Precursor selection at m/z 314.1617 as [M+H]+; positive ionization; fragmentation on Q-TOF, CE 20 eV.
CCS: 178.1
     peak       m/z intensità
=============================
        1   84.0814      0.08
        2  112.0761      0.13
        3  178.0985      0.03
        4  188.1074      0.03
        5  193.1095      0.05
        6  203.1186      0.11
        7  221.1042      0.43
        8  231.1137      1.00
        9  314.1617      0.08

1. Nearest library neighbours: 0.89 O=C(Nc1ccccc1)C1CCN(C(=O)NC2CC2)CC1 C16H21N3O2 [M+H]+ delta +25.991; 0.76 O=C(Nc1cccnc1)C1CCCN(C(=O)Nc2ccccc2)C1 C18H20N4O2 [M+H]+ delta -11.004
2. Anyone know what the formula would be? C16H19N5O2
3. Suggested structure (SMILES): O=C(Nc1ccccc1)C1CCCN(C(=O)Nc2cn[nH]c2)C1
